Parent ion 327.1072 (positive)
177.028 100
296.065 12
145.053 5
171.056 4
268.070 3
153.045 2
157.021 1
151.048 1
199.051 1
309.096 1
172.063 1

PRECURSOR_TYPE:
[M+H]+
Formula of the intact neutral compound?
C14H13F3N4O2
Identify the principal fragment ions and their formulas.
296.065 C13H9F3N3O2+, 268.070 C12H9F3N3O+, 177.028 C6H4F3N2O+
What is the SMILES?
CNC(=O)c1cccc(NC(=O)c2cnn(CC(F)(F)F)c2)c1
Instrument:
Bruker timsTOF Pro 2
Which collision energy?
40 eV
Collision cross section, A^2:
178.3
